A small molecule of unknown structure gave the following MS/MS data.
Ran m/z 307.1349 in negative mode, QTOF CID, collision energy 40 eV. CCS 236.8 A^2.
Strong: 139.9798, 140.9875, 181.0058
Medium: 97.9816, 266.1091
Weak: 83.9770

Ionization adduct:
[M-H]-
Formula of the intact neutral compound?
C13H20N6OS
Putative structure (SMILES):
Cc1nn2c(SCCC3CCCCN3C)nnc2nc1O
